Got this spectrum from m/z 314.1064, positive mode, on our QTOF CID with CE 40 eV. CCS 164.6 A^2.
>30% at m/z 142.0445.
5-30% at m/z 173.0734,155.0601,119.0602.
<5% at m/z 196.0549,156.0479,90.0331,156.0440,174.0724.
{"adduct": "[M+H]+", "formula": "C15H15N5OS", "groups": "amide; nitrile; thioether; benzene ring", "smiles": "C(#N)c1ccccc1NC(=O)CCSc1nncn1C1CC1"}
